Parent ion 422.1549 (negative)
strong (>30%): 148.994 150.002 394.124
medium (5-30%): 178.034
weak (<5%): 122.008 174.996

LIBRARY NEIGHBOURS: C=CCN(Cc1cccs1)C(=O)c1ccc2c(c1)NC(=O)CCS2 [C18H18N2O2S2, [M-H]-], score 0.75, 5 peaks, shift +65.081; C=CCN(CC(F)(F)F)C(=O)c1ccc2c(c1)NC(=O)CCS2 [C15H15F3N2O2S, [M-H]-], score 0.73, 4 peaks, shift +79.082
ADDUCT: [M-H]-
NEUTRAL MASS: 423.1617
FORMULA: C23H25N3O3S
FRAGMENTS: 394.124 C21H20N3O3S-, 150.002 C7H4NOS-, 148.994 C7H3NOS-
SMILES: O=C1CCSc2ccc(C(=O)NCc3ccc(C(=O)N4CCCCC4)cc3)cc2N1
NAME: 4-oxo-N-{[4-(piperidine-1-carbonyl)phenyl]methyl}-2,3,4,5-tetrahydro-1,5-benzothiazepine-7-carboxamide
INSTRUMENT: Bruker timsTOF Pro 2
COLLISION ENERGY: 60 eV
CCS: 220.7
